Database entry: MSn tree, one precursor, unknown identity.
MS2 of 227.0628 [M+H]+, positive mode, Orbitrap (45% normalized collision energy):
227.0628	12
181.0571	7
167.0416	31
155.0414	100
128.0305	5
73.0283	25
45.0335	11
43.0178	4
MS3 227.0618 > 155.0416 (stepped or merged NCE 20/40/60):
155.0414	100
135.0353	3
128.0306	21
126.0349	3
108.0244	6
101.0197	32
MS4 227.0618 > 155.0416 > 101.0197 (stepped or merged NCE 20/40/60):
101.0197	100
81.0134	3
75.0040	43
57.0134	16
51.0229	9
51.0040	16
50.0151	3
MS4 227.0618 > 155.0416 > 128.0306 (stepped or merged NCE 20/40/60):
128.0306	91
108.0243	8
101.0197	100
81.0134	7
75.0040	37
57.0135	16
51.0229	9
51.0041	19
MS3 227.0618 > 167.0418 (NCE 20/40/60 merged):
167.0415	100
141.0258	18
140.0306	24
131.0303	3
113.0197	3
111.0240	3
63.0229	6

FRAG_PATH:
C10H9F2N2O2+ -(C3H4O2)-> C7H5F2N2+ -(C2H2N2)-> C5H3F2+
C10H9F2N2O2+ -(C3H4O2)-> C7H5F2N2+ -(CHN)-> C6H4F2N+
C10H9F2N2O2+ -(C2H4O2)-> C8H5F2N2+
Formula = C10H8F2N2O2
Smiles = O=C(O)CCn1cnc2cc(F)c(F)cc21
